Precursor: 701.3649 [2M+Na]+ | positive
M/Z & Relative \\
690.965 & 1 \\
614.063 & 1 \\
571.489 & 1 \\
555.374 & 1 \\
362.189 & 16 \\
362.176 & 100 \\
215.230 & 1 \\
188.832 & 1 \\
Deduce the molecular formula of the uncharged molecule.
C16H23F2N5O
MS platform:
Bruker timsTOF Pro 2
CE:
40 eV
Collision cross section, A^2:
291.3
